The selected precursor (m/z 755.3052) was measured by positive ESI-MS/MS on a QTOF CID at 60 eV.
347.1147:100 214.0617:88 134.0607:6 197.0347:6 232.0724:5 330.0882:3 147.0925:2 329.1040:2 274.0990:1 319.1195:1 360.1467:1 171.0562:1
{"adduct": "[2M+H]+", "formula": "C20H19N5O3", "smiles": "c1ccc(-n2nc(C(=O)Nc3cc(C(=O)NC)ccc3C)cc2C(N)=O)cc1"}
